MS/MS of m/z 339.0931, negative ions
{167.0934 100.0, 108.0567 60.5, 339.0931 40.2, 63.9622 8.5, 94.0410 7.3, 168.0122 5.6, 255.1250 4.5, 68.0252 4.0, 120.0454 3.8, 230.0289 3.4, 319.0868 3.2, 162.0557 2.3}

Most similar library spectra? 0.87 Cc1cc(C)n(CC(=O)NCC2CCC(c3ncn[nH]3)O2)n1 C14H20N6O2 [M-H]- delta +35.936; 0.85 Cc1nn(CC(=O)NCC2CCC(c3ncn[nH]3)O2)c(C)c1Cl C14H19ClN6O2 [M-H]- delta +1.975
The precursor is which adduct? [M-H]-
Which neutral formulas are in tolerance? C14H17FN4O3S (-0.5 ppm), C10H16N10S2 (+0.9 ppm), C9H20F4N4OS2 (-3.2 ppm), C16H18ClF5 (-3.9 ppm); 44 CHNOPSFCl formulas within 5 ppm
Molecular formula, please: C14H17FN4O3S
Top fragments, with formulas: 319.0868 C14H15N4O3S-, 230.0289 C9H9FNO3S-, 168.0122 C7H6NO2S-, 167.0934 C7H11N4O-, 108.0567 C5H6N3-, 94.0410 C4H4N3-, 68.0252 C2H2N3-, 63.9622 O2S-
2D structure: O=S(=O)(Cc1ccccc1F)NCC1CCC(c2ncn[nH]2)O1
Which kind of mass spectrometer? Orbitrap ID-X
Energy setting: merged NCE 20/30/60
